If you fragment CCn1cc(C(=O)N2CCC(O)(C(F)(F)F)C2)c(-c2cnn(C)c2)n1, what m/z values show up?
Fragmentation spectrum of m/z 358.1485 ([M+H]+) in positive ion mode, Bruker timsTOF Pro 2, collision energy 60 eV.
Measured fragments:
peak_mz = 119.061 height = 9; peak_mz = 120.056 height = 29 id = C6H6N3+; peak_mz = 121.040 height = 8 id = C6H5N2O+; peak_mz = 134.035 height = 25 id = C6H4N3O+; peak_mz = 148.051 height = 54; peak_mz = 160.039 height = 19; peak_mz = 175.062 height = 100; peak_mz = 203.093 height = 16
CCS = 185.9
